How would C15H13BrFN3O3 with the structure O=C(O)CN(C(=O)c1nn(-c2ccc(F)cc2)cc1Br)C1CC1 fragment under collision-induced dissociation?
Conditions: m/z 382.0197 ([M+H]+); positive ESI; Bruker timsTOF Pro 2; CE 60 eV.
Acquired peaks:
• [95.030,22] <C6H4F+>
• [122.041,2]
• [132.025,5]
• [133.033,19]
• [159.036,10] <C9H4FN2+>
• [160.044,100] <C9H5FN2+>
• [211.951,5]
• [266.957,23] <C10H5BrFN2O+>
